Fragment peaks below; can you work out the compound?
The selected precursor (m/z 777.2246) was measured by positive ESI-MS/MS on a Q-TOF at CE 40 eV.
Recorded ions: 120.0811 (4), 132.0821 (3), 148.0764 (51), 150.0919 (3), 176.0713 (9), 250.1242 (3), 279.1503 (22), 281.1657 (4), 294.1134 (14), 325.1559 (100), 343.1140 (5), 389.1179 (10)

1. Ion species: [2M+H]+
2. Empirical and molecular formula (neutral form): C19H20N2O5S
3. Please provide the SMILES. CNC(=O)c1ccc(CS(=O)(=O)N2CCc3ccccc3C2C(=O)O)cc1
